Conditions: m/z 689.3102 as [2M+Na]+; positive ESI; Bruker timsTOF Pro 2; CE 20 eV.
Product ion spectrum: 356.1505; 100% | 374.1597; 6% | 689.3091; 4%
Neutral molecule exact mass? 333.1601. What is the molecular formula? C16H20FN5O2.
